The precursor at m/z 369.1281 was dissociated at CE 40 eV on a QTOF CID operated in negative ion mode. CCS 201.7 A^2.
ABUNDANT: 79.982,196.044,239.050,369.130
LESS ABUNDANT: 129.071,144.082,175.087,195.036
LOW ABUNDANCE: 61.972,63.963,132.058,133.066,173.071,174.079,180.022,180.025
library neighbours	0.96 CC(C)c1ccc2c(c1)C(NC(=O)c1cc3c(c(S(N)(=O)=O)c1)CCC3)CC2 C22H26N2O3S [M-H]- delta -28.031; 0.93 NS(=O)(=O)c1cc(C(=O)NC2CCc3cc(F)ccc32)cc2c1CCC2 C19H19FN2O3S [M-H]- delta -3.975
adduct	[M-H]-
formula	C20H22N2O3S
fragments	196.044 C9H10NO2S-, 195.036 C9H9NO2S-, 144.082 C10H10N-, 129.071 C10H9-, 79.982 H2NO2S-
smiles	Cc1cccc2c1CCC2NC(=O)c1cc2c(c(S(N)(=O)=O)c1)CCC2
